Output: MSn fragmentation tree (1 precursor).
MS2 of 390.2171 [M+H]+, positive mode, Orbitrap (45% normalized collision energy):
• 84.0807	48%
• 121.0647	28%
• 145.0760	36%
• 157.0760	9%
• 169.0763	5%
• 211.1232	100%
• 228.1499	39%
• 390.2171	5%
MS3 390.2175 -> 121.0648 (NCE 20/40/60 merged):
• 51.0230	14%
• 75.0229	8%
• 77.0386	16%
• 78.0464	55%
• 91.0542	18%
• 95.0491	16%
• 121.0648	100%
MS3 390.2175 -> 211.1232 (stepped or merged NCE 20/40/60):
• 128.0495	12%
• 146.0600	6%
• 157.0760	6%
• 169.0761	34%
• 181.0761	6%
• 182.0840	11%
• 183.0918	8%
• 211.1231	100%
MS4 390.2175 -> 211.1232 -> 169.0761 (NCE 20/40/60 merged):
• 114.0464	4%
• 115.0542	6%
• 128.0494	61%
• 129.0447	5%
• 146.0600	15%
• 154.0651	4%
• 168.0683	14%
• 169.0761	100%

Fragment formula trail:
C24H28N3O2+ -(C16H19N3O)-> C8H9O+
C24H28N3O2+ -(C10H13NO2)-> C14H15N2+ -(C3H6)-> C11H9N2+
Which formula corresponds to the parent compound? C24H27N3O2. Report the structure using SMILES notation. COc1ccc(CCC(=O)N(c2nccc3ccccc23)C2CCCNC2)cc1. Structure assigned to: R-IMPP.
